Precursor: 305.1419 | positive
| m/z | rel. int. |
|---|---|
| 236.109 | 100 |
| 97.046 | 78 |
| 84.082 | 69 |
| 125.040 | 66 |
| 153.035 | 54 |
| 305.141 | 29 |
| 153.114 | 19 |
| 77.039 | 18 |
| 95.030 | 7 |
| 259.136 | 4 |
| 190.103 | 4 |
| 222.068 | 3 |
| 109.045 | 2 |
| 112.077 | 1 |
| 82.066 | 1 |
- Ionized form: [M+H]+
- Identify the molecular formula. C15H17FN4O2
- Calculated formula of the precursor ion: C15H18FN4O2+
- Motif-indicating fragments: 84.082 = tetrahydropyridinium (piperidine type)
- What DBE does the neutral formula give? 9
- Give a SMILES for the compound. O=C(O)C(c1ccc(F)cc1)N1CCCC(n2cncn2)C1
- Instrument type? Bruker timsTOF Pro 2
- Which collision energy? 20/40/60 eV combined
